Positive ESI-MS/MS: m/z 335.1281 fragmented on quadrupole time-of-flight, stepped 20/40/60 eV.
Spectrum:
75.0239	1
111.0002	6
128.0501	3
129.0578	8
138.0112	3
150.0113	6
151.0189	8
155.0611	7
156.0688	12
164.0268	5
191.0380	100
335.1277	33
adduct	[M+H]+
formula	C16H19ClN4O2
smiles	CNC(=O)C1CN(Cc2ccn(-c3ccc(Cl)cc3)n2)CCO1
